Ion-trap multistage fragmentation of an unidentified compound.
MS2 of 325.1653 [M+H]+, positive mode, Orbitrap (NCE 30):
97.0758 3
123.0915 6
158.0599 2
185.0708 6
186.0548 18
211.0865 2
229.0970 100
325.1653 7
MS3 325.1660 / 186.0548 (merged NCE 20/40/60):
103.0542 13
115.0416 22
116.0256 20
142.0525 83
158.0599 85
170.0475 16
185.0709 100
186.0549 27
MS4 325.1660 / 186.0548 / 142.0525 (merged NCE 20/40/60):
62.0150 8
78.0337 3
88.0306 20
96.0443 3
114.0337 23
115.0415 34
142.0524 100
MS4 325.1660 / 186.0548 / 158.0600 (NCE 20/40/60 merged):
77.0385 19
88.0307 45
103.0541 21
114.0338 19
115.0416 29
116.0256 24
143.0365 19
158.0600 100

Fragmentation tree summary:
C18H21N4O2+, minus C7H13N3 gives C11H8NO2+, minus CO gives C10H8NO+
Q: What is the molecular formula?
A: C18H20N4O2
Q: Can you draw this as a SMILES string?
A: COc1ccc2nccc(C(=O)NCCn3nc(C)cc3C)c2c1
